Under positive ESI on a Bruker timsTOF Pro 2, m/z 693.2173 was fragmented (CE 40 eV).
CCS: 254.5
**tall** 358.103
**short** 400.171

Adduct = [2M+Na]+
Formula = C18H16F3NO2
